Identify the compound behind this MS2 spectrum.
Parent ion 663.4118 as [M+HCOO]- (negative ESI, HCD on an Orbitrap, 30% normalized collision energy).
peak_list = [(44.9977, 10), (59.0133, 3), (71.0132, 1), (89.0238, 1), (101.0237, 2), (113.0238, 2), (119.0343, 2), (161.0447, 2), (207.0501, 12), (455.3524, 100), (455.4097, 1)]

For [M+HCOO]- the neutral molecule weighs 663.4118 - 44.9982 = 618.4136.
Within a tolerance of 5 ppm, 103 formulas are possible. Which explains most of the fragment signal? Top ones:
C36H58O8 +0.7 ppm, 100%
C37H62O3S2 -0.7 ppm, 100%
C33H59FO9 -1.2 ppm, 100%
Result: C36H58O8 (+0.7 ppm, RDBE 8). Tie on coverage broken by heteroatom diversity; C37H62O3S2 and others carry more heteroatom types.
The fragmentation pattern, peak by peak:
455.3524 C30H47O3-, loss of C7H12O7
207.0501 C7H11O7-, loss of C30H48O3
44.9977 CHO2-, loss of C36H58O8
Product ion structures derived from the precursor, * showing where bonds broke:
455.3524 *OC(=O)C12CCC(C)(C)CC1C1=CCC3C4(C)CCC(O)C(C)(C)C4CCC3(C)C1(C)CC2
207.0501 *C(=O)OC1OC(CO)C(O)C(O)C1O
Formula C36H58O8 - structure CC1(C)CCC2(C(=O)OC3OC(CO)C(O)C(O)C3O)CCC3(C)C(=CCC4C5(C)CCC(O)C(C)(C)C5CCC43C)C2C1.
